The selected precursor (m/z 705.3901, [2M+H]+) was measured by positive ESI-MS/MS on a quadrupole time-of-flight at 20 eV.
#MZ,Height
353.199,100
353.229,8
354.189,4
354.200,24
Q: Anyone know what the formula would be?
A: C20H24N4O2
Q: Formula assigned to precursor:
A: C40H49N8O4+
Q: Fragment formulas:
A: 353.199 C20H25N4O2+
